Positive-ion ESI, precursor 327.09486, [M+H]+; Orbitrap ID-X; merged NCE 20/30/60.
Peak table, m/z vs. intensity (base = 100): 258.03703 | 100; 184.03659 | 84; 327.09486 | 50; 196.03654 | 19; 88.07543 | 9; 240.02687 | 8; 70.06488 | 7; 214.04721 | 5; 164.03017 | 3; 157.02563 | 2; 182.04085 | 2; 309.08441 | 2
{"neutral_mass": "326.0878", "precursor_ion": "C15H14F3N2O3+", "fragments": "240.02687 C11H5F3NO2+, 196.03654 C10H5F3N+, 184.03659 C9H5F3N+, 88.07543 C4H10NO+, 70.06488 C4H8N+", "formula": "C15H13F3N2O3", "rdbe": "9", "groups": "amide; alcohol; benzene ring; pyridine; trifluoromethyl", "smiles": "CC1(O)CN(C(=O)c2cc3ccc(C(F)(F)F)cc3[nH]c2=O)C1"}
